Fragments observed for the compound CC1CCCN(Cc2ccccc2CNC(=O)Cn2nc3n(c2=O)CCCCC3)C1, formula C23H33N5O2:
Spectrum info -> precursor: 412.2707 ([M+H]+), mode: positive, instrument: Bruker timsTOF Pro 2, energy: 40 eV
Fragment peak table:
93.070 5
105.070 6
120.081 9
121.065 6
132.081 5
166.098 100
194.095 4
202.159 12
313.166 15
412.272 19
Ion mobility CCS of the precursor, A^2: 200.8
